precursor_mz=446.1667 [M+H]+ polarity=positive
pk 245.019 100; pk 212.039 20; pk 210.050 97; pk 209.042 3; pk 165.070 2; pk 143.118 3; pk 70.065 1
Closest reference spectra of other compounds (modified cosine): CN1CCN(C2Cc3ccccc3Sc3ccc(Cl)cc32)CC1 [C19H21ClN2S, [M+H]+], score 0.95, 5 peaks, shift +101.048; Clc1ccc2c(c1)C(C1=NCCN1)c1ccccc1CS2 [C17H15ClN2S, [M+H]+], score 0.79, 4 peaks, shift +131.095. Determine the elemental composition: C23H28ClN3O2S. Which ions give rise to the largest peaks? 245.019 C14H10ClS+, 212.039 C14H9Cl+, 210.050 C14H10S+. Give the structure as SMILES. NC(=O)CCN1CCN(CCOC2Cc3cc(Cl)ccc3Sc3ccccc32)CC1. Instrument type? Orbitrap ID-X. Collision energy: NCE 60%.
